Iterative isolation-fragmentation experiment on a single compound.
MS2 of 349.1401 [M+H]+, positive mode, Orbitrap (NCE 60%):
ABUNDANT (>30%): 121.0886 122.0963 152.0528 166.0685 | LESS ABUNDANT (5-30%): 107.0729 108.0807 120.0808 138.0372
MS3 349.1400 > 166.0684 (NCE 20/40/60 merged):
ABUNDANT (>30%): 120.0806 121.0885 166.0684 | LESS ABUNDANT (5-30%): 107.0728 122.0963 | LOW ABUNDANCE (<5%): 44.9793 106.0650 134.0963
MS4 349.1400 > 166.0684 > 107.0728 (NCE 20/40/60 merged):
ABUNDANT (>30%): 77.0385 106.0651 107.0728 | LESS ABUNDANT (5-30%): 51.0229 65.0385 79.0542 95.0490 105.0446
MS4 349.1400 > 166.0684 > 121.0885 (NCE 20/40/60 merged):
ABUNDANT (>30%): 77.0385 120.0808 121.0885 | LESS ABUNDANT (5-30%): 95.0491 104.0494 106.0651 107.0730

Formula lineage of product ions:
C18H25N2OS2+ -(C9H13NOS)-> C9H12NS+ -(C2H3S)-> C7H9N+
C18H25N2OS2+ -(C9H13NOS)-> C9H12NS+ -(CHS)-> C8H11N+
Formula: C18H24N2OS2
Smiles: CN(C)c1ccc(SCOCSc2ccc(N(C)C)cc2)cc1
